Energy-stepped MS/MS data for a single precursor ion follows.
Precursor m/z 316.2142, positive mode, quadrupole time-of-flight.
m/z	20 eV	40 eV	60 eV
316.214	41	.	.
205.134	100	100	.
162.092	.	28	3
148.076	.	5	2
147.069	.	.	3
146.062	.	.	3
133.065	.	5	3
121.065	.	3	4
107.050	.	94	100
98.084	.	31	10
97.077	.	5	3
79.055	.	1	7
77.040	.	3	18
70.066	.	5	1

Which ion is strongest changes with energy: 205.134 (C12H17N2O+) at the low end, 107.050 (C7H7O+) at the high end.
Adduct: [M+H]+
Fragments: 205.134 C12H17N2O+; 162.092 C10H12NO+; 107.050 C7H7O+; 98.084 C5H10N2+; 77.040 C6H5+
Formula: C17H25N5O
Smiles: CCc1nnc(CN2CCN(Cc3cccc(O)c3)CC2)n1C
